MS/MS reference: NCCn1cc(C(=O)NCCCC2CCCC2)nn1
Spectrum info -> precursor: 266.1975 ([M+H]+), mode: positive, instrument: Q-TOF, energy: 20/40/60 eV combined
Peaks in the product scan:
71.062 (2), 83.062 (11), 111.056 (100), 111.118 (2, C8H15+), 128.144 (24, C8H18N+), 195.150 (11), 223.156 (6, C11H19N4O+), 266.199 (6, C13H24N5O+)
